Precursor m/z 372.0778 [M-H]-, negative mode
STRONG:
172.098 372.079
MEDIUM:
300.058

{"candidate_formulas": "C17H21Cl2NO4 (+0.8 ppm), C11H19NO13 (-1.5 ppm), C16H15N5O4S (+1.6 ppm), C15H17ClF5NO2 (-4.6 ppm); 134 CHNOPSFCl formulas within 10 ppm", "formula": "C17H21Cl2NO4", "precursor_ion": "C17H20Cl2NO4-", "smiles": "O=C(O)CCN(C(=O)CCc1cccc(Cl)c1Cl)C1CCOCC1", "name": "3-[3-(2,3-dichlorophenyl)-N-(oxan-4-yl)propanamido]propanoic acid", "instrument": "Bruker timsTOF Pro 2", "collision_energy": "20 eV", "ccs": "188.6"}
